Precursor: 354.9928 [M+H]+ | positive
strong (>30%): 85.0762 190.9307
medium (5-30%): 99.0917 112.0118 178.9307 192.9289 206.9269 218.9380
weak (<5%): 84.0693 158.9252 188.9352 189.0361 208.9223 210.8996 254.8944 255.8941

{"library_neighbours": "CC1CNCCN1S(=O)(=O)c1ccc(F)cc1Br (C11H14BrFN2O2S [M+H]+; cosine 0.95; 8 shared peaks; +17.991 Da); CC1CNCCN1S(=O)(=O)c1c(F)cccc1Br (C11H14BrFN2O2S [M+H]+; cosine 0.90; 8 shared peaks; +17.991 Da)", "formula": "C11H13BrF2N2O2S", "precursor_ion": "C11H14BrF2N2O2S+", "fragments": "190.9307 C6H2BrF2+; 112.0118 C6H2F2+; 85.0762 C4H9N2+", "rdbe": "5", "smiles": "CC1CNCCN1S(=O)(=O)c1cc(Br)c(F)cc1F", "instrument": "Bruker timsTOF Pro 2", "collision_energy": "60 eV", "ccs": "168.6"}
